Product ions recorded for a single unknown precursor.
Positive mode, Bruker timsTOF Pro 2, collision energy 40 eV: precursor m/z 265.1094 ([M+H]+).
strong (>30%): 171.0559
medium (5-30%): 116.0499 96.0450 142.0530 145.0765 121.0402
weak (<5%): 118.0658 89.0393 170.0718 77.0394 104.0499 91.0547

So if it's [M+H]+, the molecule itself is 265.1094 - 1.0073 = 264.1021 Da.
Considering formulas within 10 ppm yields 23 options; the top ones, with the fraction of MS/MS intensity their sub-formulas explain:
C12H13FN4O2 -0.5 ppm, 99%
C13H17N2O2P -2.4 ppm, 99%
C7H14ClFN8 +2.7 ppm, 82%
C15H12N4O +3.8 ppm, 99%
C12H16N4OS -8.9 ppm, 99%
Result: C15H12N4O (+3.8 ppm, RDBE 12). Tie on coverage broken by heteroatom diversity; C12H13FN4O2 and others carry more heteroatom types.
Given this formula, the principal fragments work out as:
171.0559 C10H7N2O+, loss of C5H6N2
145.0765 C9H9N2+, loss of C6H4N2O
142.0530 C9H6N2+, loss of C6H7N2O
121.0402 C6H5N2O+, loss of C9H8N2
Substructure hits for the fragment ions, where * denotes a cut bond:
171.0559 *C(=O)c1ccn(-c2ccccc2)n1
145.0765 *c1ccn(-c2ccccc2)n1
142.0530 *c1ccn(-c2ccccc2)n1
121.0402 *C(=O)Nc1ccncc1
Pretty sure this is c1(C(=O)Nc2ccncc2)ccn(-c2ccccc2)n1 - formula checks out as C15H12N4O.
